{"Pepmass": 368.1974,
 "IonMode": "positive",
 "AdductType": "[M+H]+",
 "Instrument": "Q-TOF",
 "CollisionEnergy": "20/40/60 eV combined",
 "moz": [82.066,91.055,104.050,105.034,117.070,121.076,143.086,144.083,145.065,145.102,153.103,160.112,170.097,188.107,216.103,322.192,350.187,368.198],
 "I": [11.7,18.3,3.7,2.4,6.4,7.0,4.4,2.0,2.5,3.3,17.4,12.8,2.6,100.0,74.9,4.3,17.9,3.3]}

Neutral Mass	367.1896
Precursor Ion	C21H26N3O3+
Fragments	216.103 C13H14NO2+; 188.107 C12H14NO+; 91.055 C7H7+
Diagnostic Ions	91.055 = benzyl/tropylium
Formula	C21H25N3O3
Rdbe	11
Groups	amide, lactam, methoxy, benzene ring, pyridine
Smiles	COCCc1ccnc(NC(=O)C(c2ccccc2)N2CCCCC2=O)c1
